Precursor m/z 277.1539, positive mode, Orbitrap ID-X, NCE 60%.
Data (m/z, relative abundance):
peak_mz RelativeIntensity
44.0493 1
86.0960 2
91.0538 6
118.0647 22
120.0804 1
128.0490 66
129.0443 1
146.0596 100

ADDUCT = [M+H]+
FORMULA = C15H20N2O3
RDBE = 7
SMILES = O=C(O)C(CC(C)C)NC(=O)N1CCc2ccccc21
NAME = (Indoline-1-carbonyl)-L-leucine
